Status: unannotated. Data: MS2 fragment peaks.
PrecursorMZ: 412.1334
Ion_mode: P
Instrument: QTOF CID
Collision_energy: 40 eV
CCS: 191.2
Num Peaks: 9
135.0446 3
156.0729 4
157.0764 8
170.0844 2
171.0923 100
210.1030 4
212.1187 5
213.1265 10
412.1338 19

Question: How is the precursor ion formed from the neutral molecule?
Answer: [M+H]+
Question: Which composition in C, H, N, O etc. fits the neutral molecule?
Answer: C21H21N3O4S
Question: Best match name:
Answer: methyl 3-{[4-(isoquinolin-4-yl)piperazin-1-yl]sulfonyl}benzoate
Question: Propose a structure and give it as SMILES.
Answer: COC(=O)c1cccc(S(=O)(=O)N2CCN(c3cncc4ccccc34)CC2)c1
